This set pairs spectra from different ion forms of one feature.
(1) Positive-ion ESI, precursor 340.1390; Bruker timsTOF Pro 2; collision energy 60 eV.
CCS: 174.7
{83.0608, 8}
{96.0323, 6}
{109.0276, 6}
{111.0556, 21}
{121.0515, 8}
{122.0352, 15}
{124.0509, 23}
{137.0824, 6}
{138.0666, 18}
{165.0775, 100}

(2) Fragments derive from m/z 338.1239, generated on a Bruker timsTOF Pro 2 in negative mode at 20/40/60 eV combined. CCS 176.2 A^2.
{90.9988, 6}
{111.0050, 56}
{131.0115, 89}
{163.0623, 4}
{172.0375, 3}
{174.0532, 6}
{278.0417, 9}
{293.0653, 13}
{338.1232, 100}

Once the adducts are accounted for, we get 339.1317 from 340.1390 as [M+H]+, 339.1312 from 338.1239 as [M-H]-.
Formula: C15H16F3N5O
Fragments: from the [M+H]+ precursor, 165.0775 C7H9N4O+; 137.0824 C6H9N4+; 124.0509 C5H6N3O+; 122.0352 C5H4N3O+
Smiles: Fc1c(F)cc(CN(C)C(=O)Nc2cncnc2N(C)C)cc1F
